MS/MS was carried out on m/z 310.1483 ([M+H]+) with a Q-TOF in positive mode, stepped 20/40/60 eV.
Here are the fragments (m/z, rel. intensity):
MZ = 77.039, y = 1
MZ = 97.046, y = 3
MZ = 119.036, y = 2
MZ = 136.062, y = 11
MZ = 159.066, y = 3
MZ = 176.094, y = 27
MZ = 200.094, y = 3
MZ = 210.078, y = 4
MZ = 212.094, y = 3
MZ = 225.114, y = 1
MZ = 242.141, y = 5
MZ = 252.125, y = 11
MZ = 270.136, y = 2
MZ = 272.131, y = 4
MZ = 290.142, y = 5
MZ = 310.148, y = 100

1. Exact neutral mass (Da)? 309.1401
2. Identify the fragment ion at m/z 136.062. C5H6N5+
3. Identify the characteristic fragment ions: 136.062 = protonated adenine
4. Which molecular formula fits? C14H17F2N5O
5. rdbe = 8
6. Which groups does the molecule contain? alcohol; aniline nitrogen; imidazole; pyrimidine
7. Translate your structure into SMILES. OC1C(Nc2ncnc3c2ncn3C2CC2)CCCC1(F)F
